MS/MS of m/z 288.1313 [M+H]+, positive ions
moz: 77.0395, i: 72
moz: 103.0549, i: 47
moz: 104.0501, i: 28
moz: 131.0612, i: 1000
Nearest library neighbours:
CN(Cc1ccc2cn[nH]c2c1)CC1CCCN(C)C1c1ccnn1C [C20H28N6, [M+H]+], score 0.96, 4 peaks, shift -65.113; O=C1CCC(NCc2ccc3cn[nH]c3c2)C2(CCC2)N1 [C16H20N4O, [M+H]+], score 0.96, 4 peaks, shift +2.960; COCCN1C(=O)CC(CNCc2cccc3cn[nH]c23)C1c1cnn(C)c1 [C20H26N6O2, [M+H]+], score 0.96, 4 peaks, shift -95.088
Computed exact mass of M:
287.1234
Formulas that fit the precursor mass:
C11H21N5S2 (+0.6 ppm), C16H15F2N3 (+2.2 ppm), C9H18N7O2P (-6.7 ppm), C11H18FN5OS (+8.4 ppm), C10H20ClF2N3O2 (+9.8 ppm); 26 CHNOPSFCl formulas within 10 ppm
Formula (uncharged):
C16H15F2N3
Calc. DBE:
10
Annotation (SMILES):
Fc1ccc(F)c(CCNCc2ccc3cn[nH]c3c2)c1
MS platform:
Bruker timsTOF Pro 2
Energy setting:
40 eV
Collision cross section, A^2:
168.8
